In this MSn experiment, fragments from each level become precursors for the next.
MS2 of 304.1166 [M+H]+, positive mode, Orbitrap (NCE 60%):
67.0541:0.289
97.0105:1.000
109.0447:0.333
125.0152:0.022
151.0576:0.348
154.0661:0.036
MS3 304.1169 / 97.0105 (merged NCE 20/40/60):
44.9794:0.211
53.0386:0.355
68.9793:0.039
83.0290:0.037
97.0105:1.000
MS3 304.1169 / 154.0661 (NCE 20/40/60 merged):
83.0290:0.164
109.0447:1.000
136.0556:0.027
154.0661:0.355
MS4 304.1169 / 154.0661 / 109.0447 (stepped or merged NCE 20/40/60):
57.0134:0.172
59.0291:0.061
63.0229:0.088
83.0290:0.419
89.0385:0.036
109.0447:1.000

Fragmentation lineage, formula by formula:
C17H19FNOS+, minus C12H14FNO gives C5H5S+
C17H19FNOS+, minus C9H10S gives C8H9FNO+, minus CH3NO gives C7H6F+
Deduce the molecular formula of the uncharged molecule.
C17H18FNOS
Molecular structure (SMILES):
O=C(Cc1ccc(F)cc1)NC1(c2cccs2)CCCC1
